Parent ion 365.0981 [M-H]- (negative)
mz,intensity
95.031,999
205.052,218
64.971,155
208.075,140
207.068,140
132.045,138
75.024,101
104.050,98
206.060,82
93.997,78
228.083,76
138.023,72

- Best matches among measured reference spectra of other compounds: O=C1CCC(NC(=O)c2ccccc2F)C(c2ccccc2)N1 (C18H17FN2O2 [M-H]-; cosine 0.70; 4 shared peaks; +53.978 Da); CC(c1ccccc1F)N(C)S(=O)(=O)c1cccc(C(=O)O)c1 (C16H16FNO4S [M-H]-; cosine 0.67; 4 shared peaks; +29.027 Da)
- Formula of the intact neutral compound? C17H19FN2O4S
- Double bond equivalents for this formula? 9
- Annotated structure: CN(CCO)S(=O)(=O)c1ccccc1CNC(=O)c1ccccc1F
- Name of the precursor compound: 2-fluoro-N-({2-[(2-hydroxyethyl)(methyl)sulfamoyl]phenyl}methyl)benzamide
- MS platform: Bruker timsTOF Pro 2
- CE: 40 eV
- CCS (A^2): 178.8
